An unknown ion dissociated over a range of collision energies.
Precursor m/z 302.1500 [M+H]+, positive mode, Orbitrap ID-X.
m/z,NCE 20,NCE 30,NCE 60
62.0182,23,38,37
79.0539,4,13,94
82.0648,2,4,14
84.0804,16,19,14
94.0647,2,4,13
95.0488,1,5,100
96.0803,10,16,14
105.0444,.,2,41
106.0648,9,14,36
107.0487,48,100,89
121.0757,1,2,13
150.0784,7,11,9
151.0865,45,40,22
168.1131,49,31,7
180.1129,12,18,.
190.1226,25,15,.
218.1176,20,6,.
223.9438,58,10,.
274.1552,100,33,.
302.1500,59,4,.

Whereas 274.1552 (C15H20N3O2+) is the most intense fragment under gentle conditions, 95.0488 (C6H7O+) prevails under harsh ones.
- Which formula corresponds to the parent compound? C16H19N3O3
- Molecular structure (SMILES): C1CN(C(=O)COc2ccccc2)CCC1c1cc(N)on1
- Which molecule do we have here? 1-[4-(5-AMINO-1,2-OXAZOL-3-YL)PIPERIDIN-1-YL]-2-PHENOXYETHAN-1-ONE
